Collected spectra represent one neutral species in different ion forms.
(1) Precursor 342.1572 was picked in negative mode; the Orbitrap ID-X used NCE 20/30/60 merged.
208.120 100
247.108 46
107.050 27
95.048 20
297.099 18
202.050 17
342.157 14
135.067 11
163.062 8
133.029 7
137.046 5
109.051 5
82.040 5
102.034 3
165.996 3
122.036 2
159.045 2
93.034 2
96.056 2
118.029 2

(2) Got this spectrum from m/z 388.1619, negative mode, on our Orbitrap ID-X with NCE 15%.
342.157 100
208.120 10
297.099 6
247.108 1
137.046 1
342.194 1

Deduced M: 343.1645 from 342.1572 as [M-H]-; 343.1637 from 388.1619 as [M+HCOO]-.
{"formula": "C17H21N5O3", "fragments": "from the [M-H]- precursor, 297.099 C15H13N4O3-; 247.108 C13H15N2O3-; 208.120 C9H14N5O-; 107.050 C7H7O-; 95.048 C4H5N3-", "smiles": "Cc1nnc2n1CC(C(=O)N(C)C)N(C(=O)Cc1cccc(O)c1)C2"}
